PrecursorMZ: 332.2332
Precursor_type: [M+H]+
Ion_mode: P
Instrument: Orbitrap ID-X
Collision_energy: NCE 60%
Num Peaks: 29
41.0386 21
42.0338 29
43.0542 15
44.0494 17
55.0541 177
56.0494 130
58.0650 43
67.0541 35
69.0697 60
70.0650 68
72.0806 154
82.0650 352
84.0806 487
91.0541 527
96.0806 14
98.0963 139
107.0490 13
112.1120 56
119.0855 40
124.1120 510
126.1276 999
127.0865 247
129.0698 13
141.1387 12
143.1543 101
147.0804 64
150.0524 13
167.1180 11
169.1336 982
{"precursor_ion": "C19H30N3O2+", "formula": "C19H29N3O2", "rdbe": "7", "groups": "tertiary amine; urea; benzene ring; pyrrolidine", "smiles": "CCCN1CCC(CNC(=O)NC(C)C2COc3ccccc32)C1"}
